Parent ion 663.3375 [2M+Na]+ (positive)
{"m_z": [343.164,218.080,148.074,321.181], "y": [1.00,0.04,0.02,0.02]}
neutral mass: 320.1736
formula: C17H24N2O4
groups: carboxylic acid, amide, piperidine
smiles: CC1(C)CCc2onc(C(=O)N3CCCCC3CC(=O)O)c2C1
instrument: Bruker timsTOF Pro 2
collision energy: 40 eV
ccs: 259.4
